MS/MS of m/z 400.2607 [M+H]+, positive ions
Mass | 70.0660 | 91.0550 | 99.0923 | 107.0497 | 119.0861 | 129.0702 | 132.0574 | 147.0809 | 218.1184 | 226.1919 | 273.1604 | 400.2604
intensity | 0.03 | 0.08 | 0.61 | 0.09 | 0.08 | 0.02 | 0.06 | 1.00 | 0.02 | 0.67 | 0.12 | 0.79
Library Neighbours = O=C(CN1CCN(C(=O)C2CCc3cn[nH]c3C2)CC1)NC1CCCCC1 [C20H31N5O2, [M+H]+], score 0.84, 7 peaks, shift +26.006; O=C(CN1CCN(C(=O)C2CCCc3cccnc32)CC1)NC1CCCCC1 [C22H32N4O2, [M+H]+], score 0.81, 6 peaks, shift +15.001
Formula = C23H33N3O3
Rdbe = 9
Smiles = C(=O)(CN1CCN(C(=O)C2CCCc3c(O)cccc32)CC1)NC1CCCCC1
Instrument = Bruker timsTOF Pro 2
Collision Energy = stepped 20/40/60 eV
Ccs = 209.7
